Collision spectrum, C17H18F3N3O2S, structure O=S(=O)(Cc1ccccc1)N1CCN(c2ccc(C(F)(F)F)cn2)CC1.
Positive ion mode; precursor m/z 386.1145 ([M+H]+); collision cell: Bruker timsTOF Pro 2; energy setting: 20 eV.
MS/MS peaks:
mz:91.0552 int:100;
mz:189.0644 int:9 [C8H8F3N2+];
mz:230.0906 int:29 [C10H11F3N3+];
mz:322.1532 int:63;
mz:386.1149 int:98 [C17H19F3N3O2S+]
Collision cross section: 181.3
